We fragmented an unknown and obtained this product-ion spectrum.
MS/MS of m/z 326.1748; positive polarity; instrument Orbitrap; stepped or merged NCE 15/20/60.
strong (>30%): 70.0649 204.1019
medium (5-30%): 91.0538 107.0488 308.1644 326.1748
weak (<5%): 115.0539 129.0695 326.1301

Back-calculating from [M+H]+, 326.1748 - 1.0073 yields a neutral mass of 325.1675 Da.
My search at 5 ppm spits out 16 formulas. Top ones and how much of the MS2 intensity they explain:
C20H23NO3 -0.8 ppm, 100%
C15H24ClN5O +1.8 ppm, 100%
C14H24N5O2P +2.3 ppm, 100%
C13H23N7OS -2.9 ppm, 100%
Equal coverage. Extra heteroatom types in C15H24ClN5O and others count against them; C20H23NO3 stands (-0.8 ppm, RDBE 10).
Explaining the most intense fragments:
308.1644 C20H22NO2+, loss of water (H2O)
204.1019 C12H14NO2+, loss of C8H10O
107.0488 C7H7O+, loss of C13H17NO2; hydroxybenzyl
91.0538 C7H7+, loss of C13H17NO3; benzyl/tropylium
70.0649 C4H8N+, loss of C16H16O3; pyrrolinium (proline/pyrrolidine immonium)
Substructures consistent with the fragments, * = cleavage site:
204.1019 *C1CCCN1C(=O)Cc1ccc(O)cc1
70.0649 *C1CCCN1*
These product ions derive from O=C(Cc1ccc(O)cc1)N1CCCC1CC(O)c1ccccc1, molecular formula C20H23NO3.
